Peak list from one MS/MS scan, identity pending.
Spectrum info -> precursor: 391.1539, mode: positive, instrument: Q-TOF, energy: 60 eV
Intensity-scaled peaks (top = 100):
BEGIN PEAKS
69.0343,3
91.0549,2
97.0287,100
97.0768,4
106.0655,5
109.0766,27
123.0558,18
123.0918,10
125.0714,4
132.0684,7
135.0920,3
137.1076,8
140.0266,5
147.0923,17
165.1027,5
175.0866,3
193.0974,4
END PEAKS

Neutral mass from [M+H]+: 391.1539 - 1.0073 = 390.1466 Da.
Neutral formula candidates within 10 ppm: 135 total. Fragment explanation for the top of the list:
C14H20F2N6O5 +0.8 ppm, 100%
C19H23ClN4O3 +1.9 ppm, 100%
C17H22N6O3S -2.0 ppm, 100%
C18H23N4O4P +2.4 ppm, 100%
Explained-intensity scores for C19H23ClN4O3 and C14H20F2N6O5 are indistinguishable; the molecular formula is C19H23ClN4O3 (+1.9 ppm, RDBE 10).
Interpretation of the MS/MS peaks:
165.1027 C9H13N2O+, loss of C10H11ClN2O2
147.0923 C9H11N2+, loss of C10H13ClN2O3
137.1076 C8H13N2+, loss of C11H11ClN2O3
132.0684 C8H8N2+, loss of C11H16ClN2O3
123.0918 C7H11N2+, loss of C12H13ClN2O3
123.0558 C6H7N2O+, loss of C13H17ClN2O2
109.0766 C6H9N2+, loss of C13H15ClN2O3
106.0655 C7H8N+, loss of C12H16ClN3O3
97.0287 C5H5O2+, loss of C14H19ClN4O
Annotated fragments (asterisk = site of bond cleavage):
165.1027 *C1CCOC1c1cnn(C)c1C
123.0558 *OC(*)c1cnn(C)c1C
109.0766 *C(*)c1cnn(C)c1C
97.0287 *C(=O)C1CCOC1*
Structure: Cc1c(C2OCCC2C(=O)N(C)CC(=O)Nc2cccc(Cl)c2)cnn1C (C19H23ClN4O3).
